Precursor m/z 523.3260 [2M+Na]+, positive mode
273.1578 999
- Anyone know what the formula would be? C14H22N2O2
- Annotate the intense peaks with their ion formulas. 273.1578 C14H22N2NaO2+
- MS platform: Bruker timsTOF Pro 2
- Energy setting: 20 eV
- CCS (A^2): 239.0
